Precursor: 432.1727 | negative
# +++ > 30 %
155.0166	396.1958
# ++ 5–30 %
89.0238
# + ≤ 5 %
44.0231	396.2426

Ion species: [M+Cl]-. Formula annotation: C19H31N3O4S. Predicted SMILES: Cc1ccc(S(=O)(=O)NC(C(=O)NCC2(C)CCN(C)CC2)C(C)O)cc1. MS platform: Orbitrap ID-X. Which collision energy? 20% (normalized).
